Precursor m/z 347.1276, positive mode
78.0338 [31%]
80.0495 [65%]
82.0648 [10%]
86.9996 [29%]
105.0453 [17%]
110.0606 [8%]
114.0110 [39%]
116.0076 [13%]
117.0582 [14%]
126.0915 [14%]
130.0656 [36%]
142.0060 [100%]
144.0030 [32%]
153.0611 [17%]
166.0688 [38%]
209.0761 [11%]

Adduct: [M+H]+
Based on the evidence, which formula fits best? C17H19ClN4O2
Main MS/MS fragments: 142.0060 C6H5ClNO+; 130.0656 C9H8N+; 114.0110 C5H5ClN+; 80.0495 C5H6N+; 78.0338 C5H4N+
Annotated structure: Clc1cc(C(=O)NCC2CC(=O)N(C)C2c2ccncc2)n(C)c1
Proper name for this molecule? 4-chloro-1-methyl-N-{[(2R,3S)-1-methyl-5-oxo-2-(pyridin-4-yl)pyrrolidin-3-yl]methyl}-1H-pyrrole-2-carboxamide
Which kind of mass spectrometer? Bruker timsTOF Pro 2
Collision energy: 60 eV
Collision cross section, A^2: 186.1
